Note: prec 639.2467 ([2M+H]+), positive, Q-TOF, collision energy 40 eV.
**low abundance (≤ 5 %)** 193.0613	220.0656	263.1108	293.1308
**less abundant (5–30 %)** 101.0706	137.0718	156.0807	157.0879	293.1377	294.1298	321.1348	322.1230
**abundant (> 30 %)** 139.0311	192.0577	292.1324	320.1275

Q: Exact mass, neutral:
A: 319.1200
Q: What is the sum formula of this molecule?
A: C15H18ClN5O
Q: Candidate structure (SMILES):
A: Cc1cc(Cl)ccc1Cn1cc(CN2CCNC(=O)C2)nn1
